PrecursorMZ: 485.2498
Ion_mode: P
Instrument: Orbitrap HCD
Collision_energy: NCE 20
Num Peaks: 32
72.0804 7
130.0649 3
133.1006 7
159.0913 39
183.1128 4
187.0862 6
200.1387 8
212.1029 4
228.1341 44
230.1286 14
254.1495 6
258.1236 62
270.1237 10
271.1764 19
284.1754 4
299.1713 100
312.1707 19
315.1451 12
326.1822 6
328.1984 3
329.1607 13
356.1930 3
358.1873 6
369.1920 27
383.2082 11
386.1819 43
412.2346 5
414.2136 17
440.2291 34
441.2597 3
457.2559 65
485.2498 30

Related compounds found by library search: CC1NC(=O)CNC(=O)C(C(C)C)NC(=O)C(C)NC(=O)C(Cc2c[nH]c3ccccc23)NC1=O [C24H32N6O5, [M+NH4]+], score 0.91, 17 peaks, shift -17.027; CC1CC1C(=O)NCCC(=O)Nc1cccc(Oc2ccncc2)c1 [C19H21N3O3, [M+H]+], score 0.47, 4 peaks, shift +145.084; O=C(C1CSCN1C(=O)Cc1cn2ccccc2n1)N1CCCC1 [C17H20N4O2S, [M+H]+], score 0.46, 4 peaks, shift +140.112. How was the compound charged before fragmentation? [M+H]+. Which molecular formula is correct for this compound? C24H32N6O5. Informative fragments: 159.0913 = tryptophan immonium; 130.0649 = indolylmethyl (quinolinium); 72.0804 = valine immonium. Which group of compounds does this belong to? Carboxylic acids and derivatives. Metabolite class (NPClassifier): Amino acids and Peptides / Oligopeptides / Cyclic peptides. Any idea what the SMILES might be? CC1NC(=O)C(Cc2c[nH]c3ccccc23)NC(=O)C(C)NC(=O)C(C(C)C)NC(=O)CNC1=O. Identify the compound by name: Segetalin b. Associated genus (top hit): Gypsophila.
